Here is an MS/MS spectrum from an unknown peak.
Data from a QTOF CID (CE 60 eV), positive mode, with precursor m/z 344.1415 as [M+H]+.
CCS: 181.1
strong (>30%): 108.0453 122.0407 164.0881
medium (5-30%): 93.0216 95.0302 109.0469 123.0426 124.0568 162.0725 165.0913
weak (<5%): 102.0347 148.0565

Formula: C18H18FN3O3
Q: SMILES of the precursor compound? O=C(NC1CCCN(c2ccccc2F)C1=O)c1cc(OC)ccn1
What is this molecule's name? N-[1-(2-fluorophenyl)-2-oxopiperidin-3-yl]-4-methoxypyridine-2-carboxamide
